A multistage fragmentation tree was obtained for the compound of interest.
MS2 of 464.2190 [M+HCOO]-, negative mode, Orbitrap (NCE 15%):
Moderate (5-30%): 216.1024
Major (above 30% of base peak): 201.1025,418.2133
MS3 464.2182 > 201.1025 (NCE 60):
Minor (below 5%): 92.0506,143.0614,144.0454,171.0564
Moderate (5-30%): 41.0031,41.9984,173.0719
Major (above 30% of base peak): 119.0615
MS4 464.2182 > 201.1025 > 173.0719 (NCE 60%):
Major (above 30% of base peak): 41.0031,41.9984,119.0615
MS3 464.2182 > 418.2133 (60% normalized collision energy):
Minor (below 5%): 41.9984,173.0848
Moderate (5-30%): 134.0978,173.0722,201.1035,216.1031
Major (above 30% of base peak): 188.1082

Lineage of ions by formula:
C26H30N3O5- -(C14H17NO4)-> C12H13N2O- -(C2H4)-> C10H9N2O-
C26H30N3O5- -(CH2O2)-> C25H28N3O3-
Q: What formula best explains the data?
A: C25H29N3O3
Q: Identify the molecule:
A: 1-(3-CYCLOBUTANEAMIDOPHENYL)-5-OXO-N-[4-(PROPAN-2-YL)PHENYL]PYRROLIDINE-3-CARBOXAMIDE
Q: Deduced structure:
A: CC(C)c1ccc(NC(=O)C2CC(=O)N(c3cccc(NC(=O)C4CCC4)c3)C2)cc1
